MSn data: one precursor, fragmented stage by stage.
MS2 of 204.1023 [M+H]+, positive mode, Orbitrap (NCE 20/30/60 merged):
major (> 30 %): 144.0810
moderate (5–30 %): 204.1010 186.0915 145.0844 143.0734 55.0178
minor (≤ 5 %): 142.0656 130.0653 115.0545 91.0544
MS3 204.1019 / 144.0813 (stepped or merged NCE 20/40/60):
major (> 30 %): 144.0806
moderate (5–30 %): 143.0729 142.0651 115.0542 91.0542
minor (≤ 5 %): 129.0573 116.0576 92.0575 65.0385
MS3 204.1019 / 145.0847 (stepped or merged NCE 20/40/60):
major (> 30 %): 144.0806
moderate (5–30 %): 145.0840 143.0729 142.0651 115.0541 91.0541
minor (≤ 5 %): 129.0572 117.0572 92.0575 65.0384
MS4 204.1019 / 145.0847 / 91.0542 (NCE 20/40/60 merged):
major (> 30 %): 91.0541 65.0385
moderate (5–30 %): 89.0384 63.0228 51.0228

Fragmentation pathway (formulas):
C12H14NO2+, minus C2H4O2 gives C10H10N+
FORMULA: C12H13NO2
SMILES: Cc1ccc2c(CCC(=O)O)c[nH]c2c1
